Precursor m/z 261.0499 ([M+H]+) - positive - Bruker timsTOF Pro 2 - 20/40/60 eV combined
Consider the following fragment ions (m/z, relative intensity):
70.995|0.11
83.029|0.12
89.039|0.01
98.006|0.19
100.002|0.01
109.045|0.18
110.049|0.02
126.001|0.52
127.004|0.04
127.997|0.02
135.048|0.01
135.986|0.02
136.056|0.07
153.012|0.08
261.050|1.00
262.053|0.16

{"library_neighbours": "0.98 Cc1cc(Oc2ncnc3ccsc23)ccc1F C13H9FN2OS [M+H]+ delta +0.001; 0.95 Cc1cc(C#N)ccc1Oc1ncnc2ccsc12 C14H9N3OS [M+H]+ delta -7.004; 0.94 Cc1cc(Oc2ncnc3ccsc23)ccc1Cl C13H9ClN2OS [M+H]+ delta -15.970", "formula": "C13H9FN2OS", "fragments": "153.012 C6H5N2OS+; 109.045 C7H6F+; 83.029 C5H4F+", "groups": "benzene ring, thiophene, pyrimidine, aryl fluoride", "smiles": "Cc1ccc(F)cc1Oc1ncnc2ccsc12"}
